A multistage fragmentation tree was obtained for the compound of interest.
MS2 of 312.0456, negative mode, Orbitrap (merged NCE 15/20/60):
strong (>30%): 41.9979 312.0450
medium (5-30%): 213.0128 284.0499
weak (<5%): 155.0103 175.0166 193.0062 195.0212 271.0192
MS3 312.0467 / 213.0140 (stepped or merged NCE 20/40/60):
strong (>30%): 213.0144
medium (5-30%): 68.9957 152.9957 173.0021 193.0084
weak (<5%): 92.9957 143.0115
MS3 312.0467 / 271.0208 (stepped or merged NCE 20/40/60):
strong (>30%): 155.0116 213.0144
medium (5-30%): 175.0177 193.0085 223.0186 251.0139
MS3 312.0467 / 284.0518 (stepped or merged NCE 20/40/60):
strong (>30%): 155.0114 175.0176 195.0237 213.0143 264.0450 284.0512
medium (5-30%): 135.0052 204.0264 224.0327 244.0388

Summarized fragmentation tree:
C12H8F6NO2-, minus C4H5NO2 gives C8H3F6-
C12H8F6NO2-, minus C2H3N gives C10H5F6O2-
C12H8F6NO2-, minus CO gives C11H8F6NO-
1. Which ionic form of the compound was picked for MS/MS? [M-H]-
2. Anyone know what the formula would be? C12H9F6NO2
3. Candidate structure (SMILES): CC1NC(=O)OC1c1cc(C(F)(F)F)cc(C(F)(F)F)c1
